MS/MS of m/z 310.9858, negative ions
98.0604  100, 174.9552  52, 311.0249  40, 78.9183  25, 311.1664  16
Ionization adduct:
[M-H]-
Molecular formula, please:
C12H13BrN2OS
Instrument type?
Orbitrap ID-X
CE:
NCE 20
